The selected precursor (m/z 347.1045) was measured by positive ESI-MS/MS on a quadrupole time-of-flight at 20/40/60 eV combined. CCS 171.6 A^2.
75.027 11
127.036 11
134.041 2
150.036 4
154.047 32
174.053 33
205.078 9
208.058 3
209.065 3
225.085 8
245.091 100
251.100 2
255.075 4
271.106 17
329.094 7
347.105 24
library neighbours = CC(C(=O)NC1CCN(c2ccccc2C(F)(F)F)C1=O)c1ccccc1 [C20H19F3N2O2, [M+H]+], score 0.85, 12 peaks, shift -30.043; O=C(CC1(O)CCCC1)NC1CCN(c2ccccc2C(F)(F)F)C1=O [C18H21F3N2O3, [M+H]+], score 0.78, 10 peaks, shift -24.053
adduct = [M+H]+
formula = C15H17F3N2O2S
smiles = C1CN(c2ccccc2C(F)(F)F)C(=O)C1NC(=O)C(C)SC
